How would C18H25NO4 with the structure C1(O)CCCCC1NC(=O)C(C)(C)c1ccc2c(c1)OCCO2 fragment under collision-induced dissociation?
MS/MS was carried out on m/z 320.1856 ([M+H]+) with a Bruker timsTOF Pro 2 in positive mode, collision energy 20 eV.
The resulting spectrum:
177.092[100.0] [C11H13O2+]
320.187[48.8] [C18H26NO4+]
302.176[13.4] [C18H24NO3+]
98.097[12.4] [C6H12N+]
